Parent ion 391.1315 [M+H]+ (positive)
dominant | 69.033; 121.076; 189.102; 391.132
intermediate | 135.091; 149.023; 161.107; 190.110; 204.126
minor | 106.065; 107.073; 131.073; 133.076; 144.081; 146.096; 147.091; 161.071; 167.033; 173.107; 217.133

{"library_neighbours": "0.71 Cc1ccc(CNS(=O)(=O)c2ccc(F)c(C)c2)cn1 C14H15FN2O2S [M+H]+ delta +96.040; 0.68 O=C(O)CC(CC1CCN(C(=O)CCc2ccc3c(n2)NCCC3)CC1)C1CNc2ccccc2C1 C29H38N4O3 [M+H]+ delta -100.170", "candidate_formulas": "C19H22N2O5S (-1.8 ppm), C20H23O6P (+2.6 ppm), C19H28ClFOS2 (-3.0 ppm), C27H18O3 (-3.5 ppm), C14H26Cl2F2N4S (+4.9 ppm); 77 CHNOPSFCl formulas within 5 ppm", "formula": "C19H22N2O5S", "precursor_ion": "C19H23N2O5S+", "groups": "lactam, methoxy, aniline nitrogen, sulfonamide, benzene ring", "smiles": "COc1ccc(S(=O)(=O)Nc2ccc(N3CCCC3=O)c(C)c2)cc1OC", "instrument": "Orbitrap ID-X", "collision_energy": "merged NCE 20/45/60"}
